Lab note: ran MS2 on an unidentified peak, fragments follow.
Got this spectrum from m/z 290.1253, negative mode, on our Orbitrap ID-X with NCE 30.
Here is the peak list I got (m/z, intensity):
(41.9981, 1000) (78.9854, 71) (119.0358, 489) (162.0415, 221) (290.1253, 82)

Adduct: [M-H]-
Formula: C13H17N5O3
Smiles: CCC(CC)(CNC(=O)c1nc2ncccn2n1)C(=O)O
